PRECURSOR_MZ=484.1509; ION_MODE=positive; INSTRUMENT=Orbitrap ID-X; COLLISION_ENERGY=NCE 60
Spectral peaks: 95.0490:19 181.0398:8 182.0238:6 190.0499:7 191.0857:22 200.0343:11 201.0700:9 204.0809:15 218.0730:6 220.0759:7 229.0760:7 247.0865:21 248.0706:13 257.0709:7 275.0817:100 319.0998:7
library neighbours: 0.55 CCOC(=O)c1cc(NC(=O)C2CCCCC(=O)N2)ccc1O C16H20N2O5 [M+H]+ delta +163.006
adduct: [M+H]+
formula: C27H21N3O6
groups: ester; amide; methoxy; benzene ring
smiles: c1(-c2ccccc2)c(-c2ccccc2)n[nH]c(=O)c1C(=O)Nc1cc(C(=O)OC)ccc1C(=O)OC
